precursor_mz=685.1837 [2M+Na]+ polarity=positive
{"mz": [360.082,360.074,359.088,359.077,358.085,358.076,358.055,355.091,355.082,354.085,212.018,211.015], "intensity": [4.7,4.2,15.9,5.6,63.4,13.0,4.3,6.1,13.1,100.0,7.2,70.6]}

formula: C16H14FN3O4
smiles: C1(c2nnc(C)o2)CN(C(=O)c2cc3cc(F)ccc3o2)CCO1
instrument: Bruker timsTOF Pro 2
collision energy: 60 eV
ccs: 250.1
